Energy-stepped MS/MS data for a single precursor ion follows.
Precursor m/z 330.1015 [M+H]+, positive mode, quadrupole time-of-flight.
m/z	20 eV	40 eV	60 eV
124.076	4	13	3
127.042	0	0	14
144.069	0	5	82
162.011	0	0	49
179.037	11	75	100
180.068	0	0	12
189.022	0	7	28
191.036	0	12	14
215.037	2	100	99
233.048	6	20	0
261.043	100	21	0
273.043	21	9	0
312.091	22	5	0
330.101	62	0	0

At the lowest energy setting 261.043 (C13H10ClN2O2+) is the base peak; at the highest, 179.037 (C9H8ClN2+) is.
{"fragments": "312.091 C17H15ClN3O+; 273.043 C14H10ClN2O2+; 261.043 C13H10ClN2O2+; 233.048 C12H10ClN2O+; 215.037 C12H8ClN2+; 191.036 C10H8ClN2+; 189.022 C10H6ClN2+; 180.068 C12H8N2+", "formula": "C17H16ClN3O2", "smiles": "O=C(Nc1ccc(Cl)c2cccnc12)C1CC(=O)N(C2CC2)C1", "name": "N-(5-chloroquinolin-8-yl)-1-cyclopropyl-5-oxopyrrolidine-3-carboxamide"}
